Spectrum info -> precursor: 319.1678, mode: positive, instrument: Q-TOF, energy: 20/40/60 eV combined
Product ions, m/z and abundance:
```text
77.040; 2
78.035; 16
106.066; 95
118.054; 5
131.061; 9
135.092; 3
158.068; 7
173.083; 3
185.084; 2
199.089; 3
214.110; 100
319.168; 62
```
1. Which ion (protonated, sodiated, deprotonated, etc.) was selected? [M+H]+
2. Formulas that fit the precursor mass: C11H24F2N2O6 (+0.9 ppm), C18H18N6 (+3.9 ppm), C9H21F3N6O3 (-6.9 ppm), C16H28Cl2N2 (-7.6 ppm); 33 CHNOPSFCl formulas within 10 ppm
3. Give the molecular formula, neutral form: C18H18N6
4. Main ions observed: 214.110 C11H12N5+, 106.066 C7H8N+, 78.035 C5H4N+
5. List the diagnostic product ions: 77.040 = phenyl
6. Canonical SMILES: Cc1nc2c3ccccc3nc(N(C)C(C)c3ccccn3)n2n1
7. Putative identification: N,2-dimethyl-N-[1-(pyridin-2-yl)ethyl]-[1,2,4]triazolo[1,5-c]quinazolin-5-amine
